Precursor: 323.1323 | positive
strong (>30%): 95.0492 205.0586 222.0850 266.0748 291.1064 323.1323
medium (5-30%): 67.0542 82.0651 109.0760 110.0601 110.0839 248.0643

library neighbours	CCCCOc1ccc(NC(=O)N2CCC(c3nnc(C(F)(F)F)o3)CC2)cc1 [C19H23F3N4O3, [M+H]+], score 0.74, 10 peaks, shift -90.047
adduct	[M+H]+
formula	C12H17F3N4O3
fragments	291.1064 C11H14F3N4O2+; 248.0643 C9H9F3N3O2+; 222.0850 C8H11F3N3O+; 205.0586 C8H8F3N2O+; 110.0839 C6H10N2+; 109.0760 C6H9N2+; 95.0492 C6H7O+; 67.0542 C5H7+
smiles	COCCNC(=O)N1CCC(c2nnc(C(F)(F)F)o2)CC1
instrument	Orbitrap ID-X
collision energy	merged NCE 20/30/60
